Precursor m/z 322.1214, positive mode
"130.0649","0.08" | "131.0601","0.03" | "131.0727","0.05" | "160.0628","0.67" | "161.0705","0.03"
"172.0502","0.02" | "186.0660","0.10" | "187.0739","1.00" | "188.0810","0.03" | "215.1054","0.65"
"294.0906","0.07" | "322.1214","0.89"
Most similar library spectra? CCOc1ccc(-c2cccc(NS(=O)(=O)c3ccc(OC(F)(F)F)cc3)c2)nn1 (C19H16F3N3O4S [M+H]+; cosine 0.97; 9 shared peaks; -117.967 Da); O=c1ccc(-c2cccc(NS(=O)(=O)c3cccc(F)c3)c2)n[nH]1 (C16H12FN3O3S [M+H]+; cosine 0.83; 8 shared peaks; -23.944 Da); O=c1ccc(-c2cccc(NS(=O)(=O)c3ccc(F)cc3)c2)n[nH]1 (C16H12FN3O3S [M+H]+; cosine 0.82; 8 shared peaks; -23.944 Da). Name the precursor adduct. [M+H]+. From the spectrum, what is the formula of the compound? C15H19N3O3S. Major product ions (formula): 294.0906 C13H16N3O3S+; 187.0739 C10H9N3O+; 186.0660 C10H8N3O+. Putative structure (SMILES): CCCS(=O)(=O)Nc1cccc(-c2ccc(OCC)nn2)c1. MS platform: Orbitrap ID-X. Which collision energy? merged NCE 20/45/60.
